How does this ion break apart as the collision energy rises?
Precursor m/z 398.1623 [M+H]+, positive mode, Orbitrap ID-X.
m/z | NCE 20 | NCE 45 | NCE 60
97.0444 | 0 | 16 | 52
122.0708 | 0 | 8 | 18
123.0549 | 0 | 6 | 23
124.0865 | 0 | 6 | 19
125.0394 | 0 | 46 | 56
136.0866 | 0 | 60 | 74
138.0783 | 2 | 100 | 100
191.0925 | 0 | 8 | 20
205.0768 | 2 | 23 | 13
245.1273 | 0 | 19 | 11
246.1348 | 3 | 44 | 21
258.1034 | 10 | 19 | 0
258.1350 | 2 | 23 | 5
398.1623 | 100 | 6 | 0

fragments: 258.1350 C13H16N5O+, 258.1034 C14H13FN3O+, 246.1348 C12H16N5O+, 191.0925 C9H11N4O+, 136.0866 C7H10N3+, 125.0394 C7H6FO+, 124.0865 C6H10N3+, 123.0549 C6H7N2O+
formula: C20H20FN5O3
smiles: Cc1[nH]c(-n2nc(C3CC3)cc2NC(=O)COc2ccccc2F)nc(=O)c1C
